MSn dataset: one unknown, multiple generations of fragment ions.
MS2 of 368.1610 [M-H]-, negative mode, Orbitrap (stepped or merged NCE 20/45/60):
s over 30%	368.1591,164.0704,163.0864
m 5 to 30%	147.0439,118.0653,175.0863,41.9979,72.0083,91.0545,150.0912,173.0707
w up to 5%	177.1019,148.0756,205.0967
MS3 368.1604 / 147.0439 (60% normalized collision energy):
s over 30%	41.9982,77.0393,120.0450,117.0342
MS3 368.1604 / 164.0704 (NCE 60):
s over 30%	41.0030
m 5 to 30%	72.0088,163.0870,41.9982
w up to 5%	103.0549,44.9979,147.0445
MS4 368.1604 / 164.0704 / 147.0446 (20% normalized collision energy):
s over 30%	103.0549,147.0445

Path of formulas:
C20H22N3O4-, minus C13H17O3 gives C7H5N3O-
What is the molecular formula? C20H23N3O4. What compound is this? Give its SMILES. O=C(Cn1nc2c(cc1=O)CCCCC2)NC(Cc1ccccc1)C(=O)O.
